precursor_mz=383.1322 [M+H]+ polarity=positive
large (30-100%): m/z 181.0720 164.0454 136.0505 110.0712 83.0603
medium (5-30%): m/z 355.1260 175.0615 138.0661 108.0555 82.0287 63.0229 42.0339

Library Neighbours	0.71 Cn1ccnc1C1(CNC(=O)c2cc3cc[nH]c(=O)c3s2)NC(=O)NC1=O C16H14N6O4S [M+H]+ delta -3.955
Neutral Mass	382.1250
Formula	C15H14N10O3
Precursor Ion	C15H15N10O3+
Fragments	181.0720 C7H9N4O2+, 110.0712 C5H8N3+, 83.0603 C4H7N2+
Smiles	Cn1ccnc1C1(CNC(=O)c2ccc(-c3nn[nH]n3)cn2)NC(=O)NC1=O
Instrument	Orbitrap ID-X, MSn scans merged into one pseudo-MS2
Collision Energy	stepped or merged NCE 20/30/40/60
